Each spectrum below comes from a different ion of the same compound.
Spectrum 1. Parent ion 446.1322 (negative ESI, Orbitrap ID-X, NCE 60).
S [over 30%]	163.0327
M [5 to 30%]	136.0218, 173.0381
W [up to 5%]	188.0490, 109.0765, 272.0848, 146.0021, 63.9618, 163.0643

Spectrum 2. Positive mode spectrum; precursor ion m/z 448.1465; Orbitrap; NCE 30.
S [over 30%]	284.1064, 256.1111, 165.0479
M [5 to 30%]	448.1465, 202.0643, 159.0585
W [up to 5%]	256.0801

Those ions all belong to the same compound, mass 447.1395 from 446.1322 as [M-H]-; 447.1392 from 448.1465 as [M+H]+.
Question: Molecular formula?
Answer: C20H25N5O3S2
Question: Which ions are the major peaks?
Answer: from the [M+H]+ precursor, 284.1064 C12H18N3O3S+; 256.1111 C11H18N3O2S+; 202.0643 C7H12N3O2S+; 165.0479 C8H9N2S+
Question: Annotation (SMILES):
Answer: Cc1ccc2nc(NC(=O)C3CCN(S(=O)(=O)c4cn(C(C)C)cn4)CC3)sc2c1
Question: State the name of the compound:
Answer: N-(6-METHYL-1,3-BENZOTHIAZOL-2-YL)-1-{[1-(PROPAN-2-YL)-1H-IMIDAZOL-4-YL]SULFONYL}PIPERIDINE-4-CARBOXAMIDE
